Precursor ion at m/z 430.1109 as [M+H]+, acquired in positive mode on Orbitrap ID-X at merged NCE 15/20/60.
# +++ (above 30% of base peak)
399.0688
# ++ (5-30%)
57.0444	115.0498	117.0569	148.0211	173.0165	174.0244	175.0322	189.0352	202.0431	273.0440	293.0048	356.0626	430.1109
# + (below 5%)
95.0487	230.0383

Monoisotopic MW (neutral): 429.1042. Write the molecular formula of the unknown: C18H19N7O2S2. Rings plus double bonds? 13. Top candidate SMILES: c1(CSc2ccc(C)nn2)nnc(SCC(=O)NC(=O)NC)n1-c1ccccc1.
